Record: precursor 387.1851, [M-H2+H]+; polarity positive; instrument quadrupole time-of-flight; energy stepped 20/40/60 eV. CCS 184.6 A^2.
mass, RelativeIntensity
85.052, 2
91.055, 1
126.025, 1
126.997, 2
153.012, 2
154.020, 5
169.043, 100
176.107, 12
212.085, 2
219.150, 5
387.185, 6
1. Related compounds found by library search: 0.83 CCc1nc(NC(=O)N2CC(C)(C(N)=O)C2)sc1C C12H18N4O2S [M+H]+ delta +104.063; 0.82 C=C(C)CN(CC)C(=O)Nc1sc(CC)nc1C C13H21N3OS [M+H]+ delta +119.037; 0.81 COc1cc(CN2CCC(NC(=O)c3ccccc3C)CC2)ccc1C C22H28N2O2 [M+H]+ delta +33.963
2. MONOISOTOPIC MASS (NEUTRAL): 388.1933
3. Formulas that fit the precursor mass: C20H28N4O2S (+0.5 ppm), C18H33N2O3PS (-3.8 ppm), C17H32N4O2S2 (-8.2 ppm); 85 CHNOPSFCl formulas within 10 ppm
4. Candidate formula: C20H28N4O2S
5. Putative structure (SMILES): CC(C)c1cnc(NC(=O)N(C)CC2(O)CCN(Cc3ccccc3)C2)s1
